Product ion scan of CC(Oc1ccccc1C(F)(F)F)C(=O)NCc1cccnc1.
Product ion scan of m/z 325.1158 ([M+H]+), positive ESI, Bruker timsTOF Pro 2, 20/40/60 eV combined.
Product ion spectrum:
80.050 113
92.050 382
106.066 189
107.062 999
134.061 20
135.092 31
163.087 46
164.095 94 C9H12N2O+
237.103 23
257.109 55
305.110 108 C16H15F2N2O2+
325.117 592 C16H16F3N2O2+
CCS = 173.2
